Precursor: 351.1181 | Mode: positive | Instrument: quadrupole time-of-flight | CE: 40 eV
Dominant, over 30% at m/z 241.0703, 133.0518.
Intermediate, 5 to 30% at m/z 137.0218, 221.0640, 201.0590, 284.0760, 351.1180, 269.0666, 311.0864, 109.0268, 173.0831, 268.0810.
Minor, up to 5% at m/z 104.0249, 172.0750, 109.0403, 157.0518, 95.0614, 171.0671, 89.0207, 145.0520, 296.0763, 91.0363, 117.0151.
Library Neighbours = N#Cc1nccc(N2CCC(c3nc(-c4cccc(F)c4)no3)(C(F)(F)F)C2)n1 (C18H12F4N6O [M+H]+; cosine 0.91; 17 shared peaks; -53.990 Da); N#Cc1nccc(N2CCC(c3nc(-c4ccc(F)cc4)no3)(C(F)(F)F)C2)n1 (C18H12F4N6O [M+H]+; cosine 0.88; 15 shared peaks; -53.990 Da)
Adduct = [M+H]+
Neutral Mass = 350.1103
Formula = C15H13F3N6O
Smiles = N#Cc1nccc(N2CCC(c3nc(C4CC4)no3)(C(F)(F)F)C2)n1
Name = 4-[3-(3-cyclopropyl-1,2,4-oxadiazol-5-yl)-3-(trifluoromethyl)pyrrolidin-1-yl]pyrimidine-2-carbonitrile
